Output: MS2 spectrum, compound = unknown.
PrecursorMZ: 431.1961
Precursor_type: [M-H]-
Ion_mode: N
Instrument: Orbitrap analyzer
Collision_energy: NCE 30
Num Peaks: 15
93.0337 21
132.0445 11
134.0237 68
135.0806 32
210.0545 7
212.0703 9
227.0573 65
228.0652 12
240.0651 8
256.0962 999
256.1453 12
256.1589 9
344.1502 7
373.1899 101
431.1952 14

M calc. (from [M-H]-): 431.1961 + 1.0073 = 432.2034 Da
Mass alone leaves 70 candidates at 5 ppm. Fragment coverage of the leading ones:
C19H25FN8O3 0.0 ppm, 99%
C20H29N6O3P -1.2 ppm, 99%
C26H28N2O4 -3.5 ppm, 99%
Coverage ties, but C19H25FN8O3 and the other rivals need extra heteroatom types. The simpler C26H28N2O4 is right (-3.5 ppm; RDBE 14).
Observed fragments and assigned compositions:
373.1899 C24H25N2O2-, loss of C2H2O2
256.0962 C15H14NO3-, loss of C11H13NO
227.0573 C13H9NO3-, loss of C13H18NO
134.0237 C7H4NO2-, loss of C19H23NO2
The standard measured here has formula C26H28N2O4 and structure O(CC(=O)Nc1ccccc1C(C)C)c1ccc(C(=O)Nc2ccccc2OCC)cc1.
Positional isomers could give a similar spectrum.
